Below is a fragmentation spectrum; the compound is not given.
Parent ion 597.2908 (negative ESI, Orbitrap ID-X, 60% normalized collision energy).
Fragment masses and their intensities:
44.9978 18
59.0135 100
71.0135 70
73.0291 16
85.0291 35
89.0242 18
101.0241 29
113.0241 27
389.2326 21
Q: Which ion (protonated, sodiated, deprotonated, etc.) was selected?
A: [M+HCOO]-
Q: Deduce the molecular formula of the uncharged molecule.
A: C29H44O10
Q: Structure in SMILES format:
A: CC12CCC(OC3OC(CO)C(O)C(O)C3O)CC1(O)CCC1C2CCC2(C)C(C3=CC(=O)OC3)CCC12O
